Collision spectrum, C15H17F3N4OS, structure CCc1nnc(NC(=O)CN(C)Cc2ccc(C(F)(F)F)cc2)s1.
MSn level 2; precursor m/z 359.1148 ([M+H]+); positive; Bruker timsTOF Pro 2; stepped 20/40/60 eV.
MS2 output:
109.045	10
159.042	100
202.084	65
359.116	14
CCS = 182.6
